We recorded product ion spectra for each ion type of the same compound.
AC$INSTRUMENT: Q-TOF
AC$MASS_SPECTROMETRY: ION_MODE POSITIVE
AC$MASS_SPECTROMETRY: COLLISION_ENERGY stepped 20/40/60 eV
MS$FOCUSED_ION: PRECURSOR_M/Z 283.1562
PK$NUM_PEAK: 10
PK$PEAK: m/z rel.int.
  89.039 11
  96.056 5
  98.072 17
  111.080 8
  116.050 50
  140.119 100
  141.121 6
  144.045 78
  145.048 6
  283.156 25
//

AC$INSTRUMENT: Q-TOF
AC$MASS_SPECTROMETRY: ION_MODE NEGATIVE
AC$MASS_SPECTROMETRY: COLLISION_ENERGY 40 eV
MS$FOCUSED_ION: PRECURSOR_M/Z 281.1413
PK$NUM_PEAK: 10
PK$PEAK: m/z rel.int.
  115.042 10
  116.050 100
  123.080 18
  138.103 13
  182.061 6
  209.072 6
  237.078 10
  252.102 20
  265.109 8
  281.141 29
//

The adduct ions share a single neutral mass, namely 282.1489 from 283.1562 as [M+H]+, 282.1486 from 281.1413 as [M-H]-.
Assigned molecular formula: C16H18N4O. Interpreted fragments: from the [M+H]+ precursor, 144.045 C9H6NO+; 140.119 C7H14N3+; 116.050 C8H6N+; 98.072 C4H8N3+; 96.056 C4H6N3+. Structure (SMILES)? CCCc1cc(NC(=O)c2cccc3cc[nH]c23)n(C)n1.
